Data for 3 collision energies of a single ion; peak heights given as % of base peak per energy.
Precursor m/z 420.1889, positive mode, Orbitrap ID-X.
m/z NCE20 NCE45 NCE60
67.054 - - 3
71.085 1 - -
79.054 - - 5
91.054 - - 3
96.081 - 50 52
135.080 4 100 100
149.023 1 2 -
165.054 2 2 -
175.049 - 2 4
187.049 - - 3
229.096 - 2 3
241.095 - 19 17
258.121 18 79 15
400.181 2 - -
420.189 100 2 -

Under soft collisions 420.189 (C22H25F3N3O2+) leads; under hard collisions 135.080 (C9H11O+) leads.
adduct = [M+H]+
fragments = 258.121 C12H15F3N3+; 241.095 C12H12F3N2+; 135.080 C9H11O+; 96.081 C6H10N+
formula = C22H24F3N3O2
smiles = COc1ccc(CC(=O)N2CCC3CN(c4ccc(C(F)(F)F)cn4)CC32)cc1C
